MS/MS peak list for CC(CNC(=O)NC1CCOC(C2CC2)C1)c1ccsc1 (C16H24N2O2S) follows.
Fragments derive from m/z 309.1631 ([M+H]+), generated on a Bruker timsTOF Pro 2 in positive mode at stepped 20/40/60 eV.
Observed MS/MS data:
+++, over 30%: 309.1639 [C16H25N2O2S+], 185.0749 [C8H13N2OS+], 107.0863 [C8H11+], 91.0550 [C7H7+], 79.0551 [C6H7+], 74.0610 [C3H8NO+]. ++, 5 to 30%: 241.1013 [C11H17N2O2S+], 142.1233 [C8H16NO+], 142.0692 [C7H12NS+], 125.0967 [C8H13O+], 125.0425 [C7H9S+], 105.0706 [C8H9+], 97.0114 [C5H5S+], 83.0499 [C5H7O+], 81.0707 [C6H9+], 77.0394 [C6H5+]. +, up to 5%: 168.0485 [C8H10NOS+], 95.0862 [C7H11+].
Collision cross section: 171.2
